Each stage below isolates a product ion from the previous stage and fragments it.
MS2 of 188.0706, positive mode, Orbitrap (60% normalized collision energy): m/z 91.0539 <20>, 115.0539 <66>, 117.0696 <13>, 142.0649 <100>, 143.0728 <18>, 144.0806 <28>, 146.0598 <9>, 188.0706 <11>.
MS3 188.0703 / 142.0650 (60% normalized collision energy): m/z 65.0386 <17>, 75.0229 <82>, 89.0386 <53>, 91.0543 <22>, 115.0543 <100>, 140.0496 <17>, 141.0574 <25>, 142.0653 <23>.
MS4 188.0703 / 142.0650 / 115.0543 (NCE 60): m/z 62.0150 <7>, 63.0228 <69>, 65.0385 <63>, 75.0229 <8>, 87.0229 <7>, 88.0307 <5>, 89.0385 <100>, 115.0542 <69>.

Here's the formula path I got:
C11H10NO2+, minus CH2O2 gives C10H8N+, minus CHN gives C9H7+
{"adduct": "[M+H]+", "formula": "C11H9NO2", "smiles": "c1ccc(C(=O)O)c2cnc(C)cc12"}
